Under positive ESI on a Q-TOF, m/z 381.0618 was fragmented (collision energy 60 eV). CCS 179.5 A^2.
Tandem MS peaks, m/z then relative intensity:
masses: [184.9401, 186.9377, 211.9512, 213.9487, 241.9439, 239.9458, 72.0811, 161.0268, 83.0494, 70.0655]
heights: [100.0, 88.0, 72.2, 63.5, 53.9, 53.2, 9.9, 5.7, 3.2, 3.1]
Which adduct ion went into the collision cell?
[M+H]+
Exact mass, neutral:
380.0536
Which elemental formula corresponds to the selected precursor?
C17H19BrFN2O2+
Write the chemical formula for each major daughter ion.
239.9458 C9H4BrFNO+; 211.9512 C8H4BrFN+; 161.0268 C9H4FNO+; 83.0494 C5H7O+; 72.0811 C4H10N+
Any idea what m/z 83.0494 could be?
C5H7O+
Which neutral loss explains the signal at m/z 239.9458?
C8H15NO
Formula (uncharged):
C17H18BrFN2O2
Anyone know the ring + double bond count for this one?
9
Substructure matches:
amide, benzene ring, indole, aryl fluoride, aryl bromide
Proposed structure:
O=C(c1cc2c(F)cc(Br)cc2[nH]1)N(CC1CCOC1)C1CC1
